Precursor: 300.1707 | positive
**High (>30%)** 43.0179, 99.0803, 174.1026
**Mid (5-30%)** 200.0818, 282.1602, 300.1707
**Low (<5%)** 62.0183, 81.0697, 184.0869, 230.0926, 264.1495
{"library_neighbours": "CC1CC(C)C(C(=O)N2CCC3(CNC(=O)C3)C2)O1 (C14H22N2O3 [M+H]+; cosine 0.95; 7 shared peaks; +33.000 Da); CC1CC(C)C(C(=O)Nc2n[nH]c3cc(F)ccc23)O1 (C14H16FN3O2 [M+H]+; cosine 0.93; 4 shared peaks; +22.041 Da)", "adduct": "[M+H]+", "neutral_mass": "299.1634", "formula": "C17H21N3O2", "smiles": "Cc1cn(-c2ccccc2)nc1NC(=O)C1OC(C)CC1C", "instrument": "Orbitrap ID-X", "collision_energy": "NCE 30%"}
